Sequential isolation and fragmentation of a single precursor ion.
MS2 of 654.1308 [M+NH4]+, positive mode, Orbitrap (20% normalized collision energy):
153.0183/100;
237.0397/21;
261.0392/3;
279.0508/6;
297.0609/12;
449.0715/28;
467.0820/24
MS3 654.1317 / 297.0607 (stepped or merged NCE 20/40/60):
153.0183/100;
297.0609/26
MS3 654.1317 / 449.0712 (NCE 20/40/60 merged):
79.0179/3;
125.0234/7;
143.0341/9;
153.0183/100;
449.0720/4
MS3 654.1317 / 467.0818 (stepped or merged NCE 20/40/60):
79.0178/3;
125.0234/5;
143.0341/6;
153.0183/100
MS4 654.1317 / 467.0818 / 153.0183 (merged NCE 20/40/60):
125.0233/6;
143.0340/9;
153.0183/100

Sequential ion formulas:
C27H28NO18+, minus C14H15NO10 gives C13H13O8+
C27H28NO18+, minus C7H11NO6 gives C20H17O12+
C27H28NO18+, minus C7H9NO5 gives C20H19O13+, minus C13H14O9 gives C7H5O4+
FORMULA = C27H24O18
NP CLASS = Shikimates and Phenylpropanoids / Phenolic acids (C6-C1)
NAME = 1,2,6-Trigalloylglucose
SMILES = O=C(OCC1OC(OC(=O)c2cc(O)c(O)c(O)c2)C(OC(=O)c2cc(O)c(O)c(O)c2)C(O)C1O)c1cc(O)c(O)c(O)c1
REPORTED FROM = Punica granatum, Juglans mandshurica and 16 more
